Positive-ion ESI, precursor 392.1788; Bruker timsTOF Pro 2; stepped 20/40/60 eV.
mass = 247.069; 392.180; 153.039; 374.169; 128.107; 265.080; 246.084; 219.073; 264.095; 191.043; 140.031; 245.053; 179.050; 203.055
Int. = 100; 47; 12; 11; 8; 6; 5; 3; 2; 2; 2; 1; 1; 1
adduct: [M+H]+
formula: C20H23F2N3O3
smiles: O=C(NC(CO)C1CCOCC1)c1nn(-c2cccc(F)c2F)c2c1CCC2
